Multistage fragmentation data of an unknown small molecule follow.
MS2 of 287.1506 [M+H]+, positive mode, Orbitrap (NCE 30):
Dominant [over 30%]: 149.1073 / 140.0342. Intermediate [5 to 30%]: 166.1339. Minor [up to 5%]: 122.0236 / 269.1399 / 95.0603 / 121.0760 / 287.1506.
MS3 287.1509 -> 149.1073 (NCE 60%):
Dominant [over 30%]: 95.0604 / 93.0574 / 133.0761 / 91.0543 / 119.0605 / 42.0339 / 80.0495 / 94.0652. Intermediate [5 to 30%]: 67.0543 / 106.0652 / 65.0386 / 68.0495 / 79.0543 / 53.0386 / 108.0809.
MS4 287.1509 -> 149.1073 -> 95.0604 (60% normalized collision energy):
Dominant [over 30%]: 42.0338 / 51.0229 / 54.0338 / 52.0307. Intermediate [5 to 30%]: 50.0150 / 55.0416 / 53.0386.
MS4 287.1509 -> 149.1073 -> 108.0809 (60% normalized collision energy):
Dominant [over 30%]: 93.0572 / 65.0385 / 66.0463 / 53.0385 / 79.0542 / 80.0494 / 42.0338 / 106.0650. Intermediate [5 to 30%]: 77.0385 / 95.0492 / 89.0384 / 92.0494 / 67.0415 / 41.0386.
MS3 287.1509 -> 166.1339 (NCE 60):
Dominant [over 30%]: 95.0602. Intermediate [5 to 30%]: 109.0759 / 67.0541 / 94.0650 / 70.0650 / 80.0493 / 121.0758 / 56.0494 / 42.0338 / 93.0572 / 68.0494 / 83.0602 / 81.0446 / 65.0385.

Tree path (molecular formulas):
C15H19N4O2+ -(C6H6N2O2)-> C9H13N2+ -(C4H6)-> C5H7N2+
C15H19N4O2+ -(C6H6N2O2)-> C9H13N2+ -(C2H3N)-> C7H10N+
C15H19N4O2+ -(C6H3NO2)-> C9H16N3+
1. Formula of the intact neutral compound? C15H18N4O2
2. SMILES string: c1(=O)[nH]cccc1C(=O)N1CCCCC1c1ccnn1C
